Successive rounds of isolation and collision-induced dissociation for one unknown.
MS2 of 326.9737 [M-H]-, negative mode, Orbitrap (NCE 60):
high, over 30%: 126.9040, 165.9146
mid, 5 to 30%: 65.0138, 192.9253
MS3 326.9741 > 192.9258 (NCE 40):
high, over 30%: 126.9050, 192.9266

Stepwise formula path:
C10H8IN4O- -(C7H6N2O)-> C3H2IN2-
Neutral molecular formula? C10H9IN4O. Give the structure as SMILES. O=C(NCc1ccccn1)c1[nH]ncc1I. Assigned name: 4-iodo-N-(2-pyridinylmethyl)-1H-pyrazole-3-carboxamide.
